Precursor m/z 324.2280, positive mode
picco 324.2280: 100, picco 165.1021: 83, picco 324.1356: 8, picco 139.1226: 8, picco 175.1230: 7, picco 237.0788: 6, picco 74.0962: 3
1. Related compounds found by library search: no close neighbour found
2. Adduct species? [M+H]+
3. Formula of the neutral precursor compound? C17H29N3O3
4. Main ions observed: 165.1021 C9H13N2O+; 139.1226 C8H15N2+
5. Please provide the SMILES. CCCn1nc(C)c(C(=O)NCC(CC)(CC)C(=O)OC)c1C
6. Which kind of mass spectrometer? Orbitrap ID-X
7. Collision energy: NCE 20%
